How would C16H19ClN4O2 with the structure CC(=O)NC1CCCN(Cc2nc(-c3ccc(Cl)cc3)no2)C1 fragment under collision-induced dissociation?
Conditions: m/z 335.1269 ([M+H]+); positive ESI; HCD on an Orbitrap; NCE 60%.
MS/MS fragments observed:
Strong (above 30% of base peak): 96.0805 | Medium (5-30%): 84.0805, 126.0911, 155.1178 | Weak (below 5%): 44.0493, 68.0492, 114.0911
